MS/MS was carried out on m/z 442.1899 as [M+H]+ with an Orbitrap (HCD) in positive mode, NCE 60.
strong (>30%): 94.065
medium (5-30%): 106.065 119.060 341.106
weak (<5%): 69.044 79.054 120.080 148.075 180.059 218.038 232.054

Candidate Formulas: C22H27N5O3S (-1.9 ppm), C16H29ClF5N3O3 (+2.0 ppm), C16H32ClF4N3O2S (-3.1 ppm), C20H32ClF3NO2P (+3.4 ppm), C19H37Cl2N3S2 (+4.6 ppm); 76 CHNOPSFCl formulas within 5 ppm
Formula: C22H27N5O3S
Fragments: 341.106 C17H17N4O2S+; 106.065 C7H8N+; 94.065 C6H8N+
Smiles: COc1ccc(-n2c(Cc3cccn3C)nnc2SCC(=O)NCC2CCCO2)cc1
